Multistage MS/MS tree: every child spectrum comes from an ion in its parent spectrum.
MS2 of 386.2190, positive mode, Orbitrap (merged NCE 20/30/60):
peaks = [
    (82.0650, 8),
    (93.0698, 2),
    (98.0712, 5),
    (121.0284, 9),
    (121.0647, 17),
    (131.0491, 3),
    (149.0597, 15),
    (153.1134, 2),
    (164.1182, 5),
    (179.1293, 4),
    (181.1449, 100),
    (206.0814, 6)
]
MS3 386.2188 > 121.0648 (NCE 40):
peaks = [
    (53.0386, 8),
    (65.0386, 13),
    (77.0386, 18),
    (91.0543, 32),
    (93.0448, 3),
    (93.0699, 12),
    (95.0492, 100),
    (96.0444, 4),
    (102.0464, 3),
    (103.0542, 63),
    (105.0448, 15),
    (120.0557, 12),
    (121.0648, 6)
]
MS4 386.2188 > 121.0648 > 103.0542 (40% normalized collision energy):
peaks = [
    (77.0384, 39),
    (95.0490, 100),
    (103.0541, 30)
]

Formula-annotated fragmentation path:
C20H28N5O3+ -(C12H19N5O2)-> C8H9O+ -(H2O)-> C8H7+
Which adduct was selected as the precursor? [M+H]+. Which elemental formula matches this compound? C20H27N5O3. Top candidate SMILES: CCOc1ccccc1C(=O)NCC(=O)N1CCC(c2nncn2CC)CC1.
